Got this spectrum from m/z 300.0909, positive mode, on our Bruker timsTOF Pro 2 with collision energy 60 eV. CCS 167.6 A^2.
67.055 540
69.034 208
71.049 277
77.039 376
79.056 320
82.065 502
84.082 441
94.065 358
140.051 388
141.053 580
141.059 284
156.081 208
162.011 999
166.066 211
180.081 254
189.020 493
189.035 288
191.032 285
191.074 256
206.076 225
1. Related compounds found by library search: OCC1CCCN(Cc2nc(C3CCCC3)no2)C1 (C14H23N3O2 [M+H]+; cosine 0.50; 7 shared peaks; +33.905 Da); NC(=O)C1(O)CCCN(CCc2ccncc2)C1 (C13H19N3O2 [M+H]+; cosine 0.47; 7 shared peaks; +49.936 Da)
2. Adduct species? [M+H-H2O]+
3. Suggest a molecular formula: C16H16ClN3O2
4. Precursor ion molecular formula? C16H15ClN3O+
5. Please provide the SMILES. O=C1CCCC(CNC(=O)c2nc3ccccc3cc2Cl)N1
